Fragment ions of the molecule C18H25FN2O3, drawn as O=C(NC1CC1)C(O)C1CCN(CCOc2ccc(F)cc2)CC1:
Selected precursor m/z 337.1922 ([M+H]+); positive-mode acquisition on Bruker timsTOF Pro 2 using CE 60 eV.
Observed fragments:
84.081 100 C5H10N+
96.081 51 C6H10N+
114.092 42 C6H12NO+
140.108 40 C8H14NO+
82.065 34 C5H8N+
94.065 27 C6H8N+
108.082 27
112.113 26 C7H14N+
109.045 23 C7H6F+
142.087 19 C7H12NO2+
91.054 14 C7H7+
68.050 14 C4H6N+
97.065 14 C6H9O+
95.030 13 C6H4F+
122.097 13
83.050 12 C5H7O+
